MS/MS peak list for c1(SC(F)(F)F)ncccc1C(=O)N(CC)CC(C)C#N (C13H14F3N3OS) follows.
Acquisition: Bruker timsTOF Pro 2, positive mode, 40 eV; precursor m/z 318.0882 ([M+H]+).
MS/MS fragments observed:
Abundant, > 30 % | 153.013 248.086
Less abundant, 5–30 % | 78.034 96.025 106.029 124.020 131.061 133.058 138.002 152.017 155.008 159.056 165.013 191.028 205.989 220.054
